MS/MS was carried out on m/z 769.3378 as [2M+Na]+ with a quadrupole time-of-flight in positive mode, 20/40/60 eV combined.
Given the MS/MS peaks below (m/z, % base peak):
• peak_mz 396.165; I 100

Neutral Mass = 373.1750
Formula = C18H23N5O4
Fragments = 396.165 C18H23N5NaO4+
